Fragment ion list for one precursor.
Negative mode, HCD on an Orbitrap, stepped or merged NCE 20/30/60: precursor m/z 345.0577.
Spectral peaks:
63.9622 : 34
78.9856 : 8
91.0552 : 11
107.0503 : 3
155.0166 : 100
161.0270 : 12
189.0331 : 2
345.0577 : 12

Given [M-H]-, one obtains M = 345.0577 + 1.0073 = 346.0650 Da.
Taking C13H18N2O5S2 from the 60 candidates at 5 ppm (-2.1 ppm error, RDBE 6).
Main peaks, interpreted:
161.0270 C6H9O3S-, loss of C7H8N2O2S
155.0166 C7H7O2S-, loss of C6H10N2O3S
91.0552 C7H7-, loss of C6H10N2O5S2
78.9856 CH3O2S-, loss of C12H14N2O3S
63.9622 O2S-, loss of C13H17N2O3S
For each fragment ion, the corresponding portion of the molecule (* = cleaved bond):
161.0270 *C(=O)CC1CCS(=O)(=O)C1
155.0166 *S(=O)(=O)c1ccc(C)cc1
91.0552 *c1ccc(C)cc1
Structure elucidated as Cc1ccc(S(=O)(=O)NNC(=O)CC2CCS(=O)(=O)C2)cc1; its formula is C13H18N2O5S2.
